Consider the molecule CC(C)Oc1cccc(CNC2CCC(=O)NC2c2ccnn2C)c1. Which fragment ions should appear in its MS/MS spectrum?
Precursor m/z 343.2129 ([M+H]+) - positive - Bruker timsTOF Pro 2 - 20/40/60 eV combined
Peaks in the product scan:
- INTENSE [above 30% of base peak]: 149.097 107.049
- MODERATE [5-30%]: 343.213 326.186 284.139 178.098 95.061 77.039
